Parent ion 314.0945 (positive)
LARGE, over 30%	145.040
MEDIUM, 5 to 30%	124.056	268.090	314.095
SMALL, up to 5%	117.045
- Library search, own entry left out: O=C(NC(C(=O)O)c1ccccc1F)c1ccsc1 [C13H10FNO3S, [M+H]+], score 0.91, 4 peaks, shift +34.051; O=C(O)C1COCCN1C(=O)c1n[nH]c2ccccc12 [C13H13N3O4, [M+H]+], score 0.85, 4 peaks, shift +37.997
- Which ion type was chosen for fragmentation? [M+H]+
- Formula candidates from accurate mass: C16H12FN3O3 (+3.0 ppm), C12H18ClF2NO4 (-6.4 ppm), C11H10F3N7O (-8.5 ppm); 55 CHNOPSFCl formulas within 10 ppm
- Write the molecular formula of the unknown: C16H12FN3O3
- Which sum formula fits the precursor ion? C16H13FN3O3+
- Assigned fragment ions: 268.090 C15H11FN3O+, 124.056 C7H7FN+
- Which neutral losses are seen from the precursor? CH2O2 (formic acid (or H2O + CO)) to 268.090
- Which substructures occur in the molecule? carboxylic acid, amide, benzene ring, pyrazole, aryl fluoride
- Canonical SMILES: O=C(NC(C(=O)O)c1ccccc1F)c1cccc2cn[nH]c12
- Which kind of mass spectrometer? Bruker timsTOF Pro 2
- Energy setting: 20 eV
- Collision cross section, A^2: 168.1
